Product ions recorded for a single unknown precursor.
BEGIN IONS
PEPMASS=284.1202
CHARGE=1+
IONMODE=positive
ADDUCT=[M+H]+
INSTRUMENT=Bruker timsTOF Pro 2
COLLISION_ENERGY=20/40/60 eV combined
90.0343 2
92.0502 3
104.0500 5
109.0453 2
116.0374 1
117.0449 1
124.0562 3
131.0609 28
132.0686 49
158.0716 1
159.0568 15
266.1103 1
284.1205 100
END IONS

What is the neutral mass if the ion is [M+H]+? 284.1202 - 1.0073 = 283.1129 Da.
Tolerance 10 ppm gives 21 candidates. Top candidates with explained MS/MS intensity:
C13H15F2N3O2 -1.1 ppm, 100%
C16H14FN3O +2.9 ppm, 100%
C11H17N5O2S +9.3 ppm, 100%
No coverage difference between C16H14FN3O and C13H15F2N3O2 was observed; formula = C16H14FN3O (+2.9 ppm, RDBE 11).
Main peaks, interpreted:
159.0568 C9H7N2O+, loss of C7H8FN
132.0686 C8H8N2+, loss of C8H7FNO
131.0609 C8H7N2+, loss of C8H8FNO
104.0500 C7H6N+, loss of C9H9FN2O
Substructures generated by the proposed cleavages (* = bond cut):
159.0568 *C(=O)c1ccc2c(c1)ncn2C
132.0686 *c1ccc2c(c1)ncn2C
131.0609 *c1ccc2c(c1)ncn2C
104.0500 *Nc1cc(*)ccc1C
Matched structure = N-(5-fluoro-2-methylphenyl)-1-methyl-1H-1,3-benzodiazole-5-carboxamide, C16H14FN3O, c1cc2c(cc1C(=O)Nc1cc(F)ccc1C)ncn2C
